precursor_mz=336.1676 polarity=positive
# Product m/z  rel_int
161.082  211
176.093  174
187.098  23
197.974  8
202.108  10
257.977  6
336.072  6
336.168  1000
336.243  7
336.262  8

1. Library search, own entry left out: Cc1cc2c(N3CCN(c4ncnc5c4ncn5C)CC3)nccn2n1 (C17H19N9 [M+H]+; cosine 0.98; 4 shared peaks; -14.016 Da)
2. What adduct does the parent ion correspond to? [M+H]+
3. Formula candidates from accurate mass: C16H17N9 (-1.1 ppm), C13H26N3O5P (-2.0 ppm), C14H26ClN3O4 (-2.6 ppm), C13H26FN5S2 (-3.1 ppm), C13H23F2N5OS (+3.5 ppm); 15 CHNOPSFCl formulas within 5 ppm
4. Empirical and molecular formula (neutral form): C16H17N9
5. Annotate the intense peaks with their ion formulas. 176.093 C8H10N5+; 161.082 C8H9N4+
6. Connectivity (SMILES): Cn1cnc2c(N3CCN(c4ccn5nccc5n4)CC3)ncnc21
7. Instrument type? Orbitrap ID-X
8. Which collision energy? NCE 20
